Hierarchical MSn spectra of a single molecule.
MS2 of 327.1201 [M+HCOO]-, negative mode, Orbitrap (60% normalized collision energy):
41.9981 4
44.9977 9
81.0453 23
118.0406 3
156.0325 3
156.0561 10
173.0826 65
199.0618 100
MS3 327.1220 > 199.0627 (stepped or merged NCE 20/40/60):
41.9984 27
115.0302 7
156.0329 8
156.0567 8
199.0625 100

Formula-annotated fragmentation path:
C15H15N6O3- -(C5H8N2O2)-> C10H7N4O-
formula: C14H14N6O
smiles: Cc1nc(-c2cccc(NC(=O)c3cnn(C)c3)c2)n[nH]1
name: 1-methyl-N-[3-(5-methyl-1H-1,2,4-triazol-3-yl)phenyl]-1H-pyrazole-4-carboxamide
